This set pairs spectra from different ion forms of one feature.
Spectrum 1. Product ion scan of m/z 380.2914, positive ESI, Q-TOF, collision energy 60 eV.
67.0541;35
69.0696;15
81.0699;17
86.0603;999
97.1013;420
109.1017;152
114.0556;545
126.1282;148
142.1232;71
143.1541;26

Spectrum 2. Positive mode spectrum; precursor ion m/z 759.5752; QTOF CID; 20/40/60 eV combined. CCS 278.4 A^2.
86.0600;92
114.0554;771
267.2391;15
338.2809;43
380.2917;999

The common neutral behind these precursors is 379.2841 from 380.2914 as [M+H]+; 379.2840 from 759.5752 as [2M+H]+.
{"formula": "C21H37N3O3", "fragments": "from the [2M+H]+ precursor, 380.2917 C21H38N3O3+; 338.2809 C19H36N3O2+; 114.0554 C5H8NO2+; 86.0600 C4H8NO+", "smiles": "CC(=O)N(C)CC(=O)NCC1CCC(CNC(=O)C2CCC(C)CC2)CC1"}
